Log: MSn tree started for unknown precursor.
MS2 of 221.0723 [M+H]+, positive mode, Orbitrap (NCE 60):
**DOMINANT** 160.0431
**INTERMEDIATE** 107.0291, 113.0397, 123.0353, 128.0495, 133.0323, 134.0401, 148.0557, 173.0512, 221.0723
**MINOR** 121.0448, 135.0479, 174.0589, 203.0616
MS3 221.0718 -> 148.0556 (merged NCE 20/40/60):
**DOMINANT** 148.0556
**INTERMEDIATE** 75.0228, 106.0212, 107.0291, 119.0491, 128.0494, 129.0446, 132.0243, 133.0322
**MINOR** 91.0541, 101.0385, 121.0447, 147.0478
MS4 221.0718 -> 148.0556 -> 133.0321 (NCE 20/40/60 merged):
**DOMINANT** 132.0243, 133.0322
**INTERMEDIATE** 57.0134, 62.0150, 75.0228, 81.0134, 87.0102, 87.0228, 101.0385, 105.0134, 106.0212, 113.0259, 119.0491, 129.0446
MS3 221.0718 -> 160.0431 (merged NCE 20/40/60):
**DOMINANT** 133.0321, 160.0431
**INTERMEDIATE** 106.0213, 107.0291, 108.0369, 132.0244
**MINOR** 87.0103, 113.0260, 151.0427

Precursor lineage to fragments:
C11H10FN2O2+ -(C2H5O2)-> C9H5FN2+
Elemental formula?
C11H9FN2O2
Give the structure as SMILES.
c1c(F)cccc1-n1nc(C(=O)O)cc1C
